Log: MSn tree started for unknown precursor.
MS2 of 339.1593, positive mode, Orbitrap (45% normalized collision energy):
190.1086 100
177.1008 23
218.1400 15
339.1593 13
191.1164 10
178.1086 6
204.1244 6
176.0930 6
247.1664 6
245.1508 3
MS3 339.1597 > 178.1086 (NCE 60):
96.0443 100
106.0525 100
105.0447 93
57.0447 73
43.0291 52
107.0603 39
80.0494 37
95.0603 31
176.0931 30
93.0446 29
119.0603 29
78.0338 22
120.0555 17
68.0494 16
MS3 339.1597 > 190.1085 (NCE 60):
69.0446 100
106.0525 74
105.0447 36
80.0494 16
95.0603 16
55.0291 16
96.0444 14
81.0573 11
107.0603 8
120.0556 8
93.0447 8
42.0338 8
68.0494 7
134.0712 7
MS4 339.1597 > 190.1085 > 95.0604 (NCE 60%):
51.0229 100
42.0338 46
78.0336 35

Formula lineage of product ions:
C14H23N6O2S+ -(C6H11NO2S)-> C8H12N5+
C14H23N6O2S+ -(C5H11NO2S)-> C9H12N5+
ADDUCT: [M+H]+
FORMULA: C14H22N6O2S
SMILES: CCS(=O)(=O)N1CCN(c2nnc(-c3cccn3C)n2C)CC1
